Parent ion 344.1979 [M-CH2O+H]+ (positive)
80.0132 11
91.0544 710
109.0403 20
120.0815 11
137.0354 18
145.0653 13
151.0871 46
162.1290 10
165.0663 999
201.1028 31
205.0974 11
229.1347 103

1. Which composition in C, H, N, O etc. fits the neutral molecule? C20H27N3O4
2. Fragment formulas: 229.1347 C14H17N2O+, 201.1028 C12H13N2O+, 165.0663 C8H9N2O2+, 151.0871 C8H11N2O+
3. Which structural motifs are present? amide; benzene ring; pyrrolidine
4. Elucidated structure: CN(C)C(=O)C1CCC(CNC(=O)C2CCCN2C(=O)c2ccccc2)O1
5. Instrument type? Bruker timsTOF Pro 2
6. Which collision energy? 40 eV
7. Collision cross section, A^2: 183.3
